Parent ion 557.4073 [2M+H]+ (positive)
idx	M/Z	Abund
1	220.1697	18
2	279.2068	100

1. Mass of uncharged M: 278.1994
2. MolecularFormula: C16H26N2O2
3. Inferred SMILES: CCCNC(=O)C12CC3CC(CC(NC(C)=O)(C3)C1)C2
4. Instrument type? Bruker timsTOF Pro 2
5. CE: 40 eV
6. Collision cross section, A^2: 232.8
